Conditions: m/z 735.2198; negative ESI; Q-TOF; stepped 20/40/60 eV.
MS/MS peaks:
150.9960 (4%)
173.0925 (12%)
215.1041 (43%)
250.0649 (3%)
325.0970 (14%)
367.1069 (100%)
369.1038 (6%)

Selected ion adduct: [2M-H]-
Formula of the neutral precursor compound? C17H21ClN2O5
In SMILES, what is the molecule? CC(=O)N(CC(=O)O)CC1CN(C(=O)Cc2cccc(Cl)c2)CCO1
